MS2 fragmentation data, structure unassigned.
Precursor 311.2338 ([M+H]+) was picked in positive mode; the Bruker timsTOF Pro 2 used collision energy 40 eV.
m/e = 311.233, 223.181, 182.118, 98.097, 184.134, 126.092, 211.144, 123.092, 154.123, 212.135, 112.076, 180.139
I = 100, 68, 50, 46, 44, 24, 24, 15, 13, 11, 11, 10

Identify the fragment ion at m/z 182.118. C10H16NO2+. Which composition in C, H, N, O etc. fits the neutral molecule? C17H30N2O3. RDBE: 4. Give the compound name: N-cyclohexyl-1-{[3-(hydroxymethyl)oxetan-3-yl]methyl}piperidine-3-carboxamide. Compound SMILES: O=C(NC1CCCCC1)C1CCCN(CC2(CO)COC2)C1.
